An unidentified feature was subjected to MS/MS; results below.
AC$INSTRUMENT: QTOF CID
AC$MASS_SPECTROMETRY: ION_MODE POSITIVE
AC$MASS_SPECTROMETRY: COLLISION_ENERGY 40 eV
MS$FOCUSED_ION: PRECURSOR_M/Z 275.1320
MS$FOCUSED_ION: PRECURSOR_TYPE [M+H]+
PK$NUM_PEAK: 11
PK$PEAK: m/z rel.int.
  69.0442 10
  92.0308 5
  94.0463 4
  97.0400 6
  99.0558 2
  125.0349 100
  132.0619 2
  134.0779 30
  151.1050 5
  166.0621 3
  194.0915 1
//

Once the [M+H]+ adduct is accounted for, M = 275.1320 - 1.0073 = 274.1247 Da.
Only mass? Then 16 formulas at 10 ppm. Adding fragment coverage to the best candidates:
C12H20FN2O2P +0.3 ppm, 73%
C11H16F2N4O2 +2.2 ppm, 100%
C9H21F2N2O3P -3.9 ppm, 28%
C6H17ClF2N8 +5.3 ppm, 88%
C11H19FN4OS -6.0 ppm, 35%
Fragment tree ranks C11H16F2N4O2 first (+2.2 ppm, RDBE 5).
Observed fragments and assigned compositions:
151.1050 C6H13F2N2+, loss of C5H4N2O2
134.0779 C6H10F2N+, loss of C5H7N3O2
125.0349 C5H5N2O2+, loss of C6H12F2N2
97.0400 C4H5N2O+, loss of C7H12F2N2O
94.0463 C3H6F2N+, loss of C8H11N3O2
92.0308 C3H4F2N+, loss of C8H13N3O2
69.0442 C3H5N2+, loss of C8H12F2N2O2
Cleaved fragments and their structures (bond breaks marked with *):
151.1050 *NC1CCN(CC(F)F)C1
134.0779 *C1CCN(CC(F)F)C1
125.0349 *C(=O)c1cn(C)c(=O)[nH]1
97.0400 *c1cn(C)c(=O)[nH]1
It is N-[1-(2,2-difluoroethyl)pyrrolidin-3-yl]-1-methyl-2-oxo-2,3-dihydro-1H-imidazole-4-carboxamide, C11H16F2N4O2; SMILES string Cn1cc(C(=O)NC2CCN(CC(F)F)C2)[nH]c1=O.
